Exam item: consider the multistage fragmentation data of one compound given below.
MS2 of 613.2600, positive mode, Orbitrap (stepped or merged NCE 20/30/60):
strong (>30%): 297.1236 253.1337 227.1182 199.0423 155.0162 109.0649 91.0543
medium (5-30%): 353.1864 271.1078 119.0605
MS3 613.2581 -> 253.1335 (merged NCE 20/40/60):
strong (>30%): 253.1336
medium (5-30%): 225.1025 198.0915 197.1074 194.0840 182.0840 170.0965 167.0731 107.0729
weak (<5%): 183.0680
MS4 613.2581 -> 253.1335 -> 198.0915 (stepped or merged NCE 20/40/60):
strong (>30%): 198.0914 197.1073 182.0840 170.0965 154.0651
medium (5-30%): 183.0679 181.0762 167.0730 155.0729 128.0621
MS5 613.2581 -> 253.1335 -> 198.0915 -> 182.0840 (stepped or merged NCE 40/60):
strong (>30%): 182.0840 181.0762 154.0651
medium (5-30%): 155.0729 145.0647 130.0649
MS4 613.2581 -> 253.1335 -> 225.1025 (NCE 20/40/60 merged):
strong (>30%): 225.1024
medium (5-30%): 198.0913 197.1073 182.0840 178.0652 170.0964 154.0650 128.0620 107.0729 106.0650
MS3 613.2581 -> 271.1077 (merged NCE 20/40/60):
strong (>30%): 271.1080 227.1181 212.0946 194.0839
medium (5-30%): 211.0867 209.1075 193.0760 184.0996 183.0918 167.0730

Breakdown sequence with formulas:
C32H41N2O8S+ -(C16H24O7S)-> C16H17N2O+ -(C3H5N)-> C13H12NO+
C32H41N2O8S+ -(C16H24O7S)-> C16H17N2O+ -(C2H4)-> C14H13N2O+
C32H41N2O8S+ -(C17H26O5S)-> C15H15N2O3+
Q: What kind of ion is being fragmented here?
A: [M+H]+
Q: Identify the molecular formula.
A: C32H40N2O8S
Q: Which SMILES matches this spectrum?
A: Cc1ccc(S(=O)(=O)OCCOCCOCCOc2ccc(C=Cc3ccc(N(C)C(=O)OC(C)(C)C)cc3)cn2)cc1
